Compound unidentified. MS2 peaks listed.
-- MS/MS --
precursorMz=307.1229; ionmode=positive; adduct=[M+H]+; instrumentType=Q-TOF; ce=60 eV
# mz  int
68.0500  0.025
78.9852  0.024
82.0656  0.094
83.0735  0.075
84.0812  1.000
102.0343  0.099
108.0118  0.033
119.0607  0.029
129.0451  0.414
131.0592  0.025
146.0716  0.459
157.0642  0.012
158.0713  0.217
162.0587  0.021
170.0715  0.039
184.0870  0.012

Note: [M+H]+ assumed; M = 307.1229 - 1.0073 = 306.1156 Da.
Taking C14H18N4O2S from the 44 candidates at 10 ppm (+1.9 ppm error, RDBE 8).
Annotated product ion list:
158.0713 C9H8N3+, loss of C5H11NO2S
146.0716 C8H8N3+, loss of C6H11NO2S
129.0451 C8H5N2+, loss of C6H14N2O2S
84.0812 C5H10N+, loss of C9H9N3O2S; tetrahydropyridinium (piperidine type)
82.0656 C5H8N+, loss of C9H11N3O2S
Pieces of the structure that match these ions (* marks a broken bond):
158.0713 *C(*)Nc1ncnc2ccccc12
146.0716 *Nc1ncnc2ccccc12
129.0451 *c1ncnc2ccccc12
84.0812 *C1CCCN(*)C1
The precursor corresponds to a C14H18N4O2S species with structure CS(=O)(=O)N1CCCC(Nc2ncnc3ccccc23)C1.
